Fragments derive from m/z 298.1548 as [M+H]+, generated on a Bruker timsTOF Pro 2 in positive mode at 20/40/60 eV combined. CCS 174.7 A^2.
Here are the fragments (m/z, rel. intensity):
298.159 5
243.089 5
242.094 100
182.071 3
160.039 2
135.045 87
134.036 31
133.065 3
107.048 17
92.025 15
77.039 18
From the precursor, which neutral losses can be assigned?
C4H8 (butene) to 242.094
Proposed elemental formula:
C17H19N3O2
SMILES:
COc1cccc(C(=O)Nc2cc(C#N)cn2C(C)(C)C)c1
